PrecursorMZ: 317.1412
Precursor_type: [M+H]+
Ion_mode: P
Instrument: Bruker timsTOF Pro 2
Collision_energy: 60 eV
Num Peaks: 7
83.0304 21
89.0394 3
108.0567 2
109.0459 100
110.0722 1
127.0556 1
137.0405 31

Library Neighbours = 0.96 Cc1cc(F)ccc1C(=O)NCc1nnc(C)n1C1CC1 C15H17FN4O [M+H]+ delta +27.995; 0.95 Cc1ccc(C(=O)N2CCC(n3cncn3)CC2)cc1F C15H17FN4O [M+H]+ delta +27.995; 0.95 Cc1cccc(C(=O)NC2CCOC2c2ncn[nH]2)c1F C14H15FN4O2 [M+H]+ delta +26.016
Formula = C16H17FN4O2
Fragments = 137.0405 C8H6FO+, 109.0459 C7H6F+
Diagnostic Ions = 109.0459 = fluorobenzyl
Smiles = Cc1cc(C(=O)NC2CCN(c3cnn(C)c3)C2=O)ccc1F
Name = 4-fluoro-3-methyl-N-[1-(1-methyl-1H-pyrazol-4-yl)-2-oxopyrrolidin-3-yl]benzamide
